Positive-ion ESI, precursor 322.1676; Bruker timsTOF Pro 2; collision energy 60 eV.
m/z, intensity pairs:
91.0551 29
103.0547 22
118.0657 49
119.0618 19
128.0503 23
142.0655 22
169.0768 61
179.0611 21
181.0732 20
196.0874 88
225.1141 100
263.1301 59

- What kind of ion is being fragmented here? [M+H]+
- Formula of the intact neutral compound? C18H19N5O
- Proposed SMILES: N#CCC1(O)CCN(c2nccc(N3Cc4ccccc4C3)n2)C1
